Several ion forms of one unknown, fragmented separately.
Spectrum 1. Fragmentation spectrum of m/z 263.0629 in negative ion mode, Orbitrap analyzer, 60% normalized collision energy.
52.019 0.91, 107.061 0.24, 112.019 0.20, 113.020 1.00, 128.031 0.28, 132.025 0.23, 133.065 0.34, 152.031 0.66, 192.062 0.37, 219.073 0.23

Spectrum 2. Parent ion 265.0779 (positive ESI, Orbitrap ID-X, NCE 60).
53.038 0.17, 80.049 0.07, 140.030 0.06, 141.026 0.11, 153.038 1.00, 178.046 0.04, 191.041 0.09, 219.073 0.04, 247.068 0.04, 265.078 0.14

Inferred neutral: 264.0702 from 263.0629 as [M-H]-, 264.0706 from 265.0779 as [M+H]+
Question: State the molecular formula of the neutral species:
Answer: C13H10F2N2O2
Question: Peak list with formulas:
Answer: from the [M-H]- precursor, 219.073 C12H9F2N2-; 113.020 C6H3F2-; 107.061 C6H7N2-
Question: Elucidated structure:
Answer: O=C(O)c1nn(-c2ccc(F)c(F)c2)c2c1CCC2
Question: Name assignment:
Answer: 1-(3,4-difluorophenyl)-1H,4H,5H,6H-cyclopenta[c]pyrazole-3-carboxylic acid
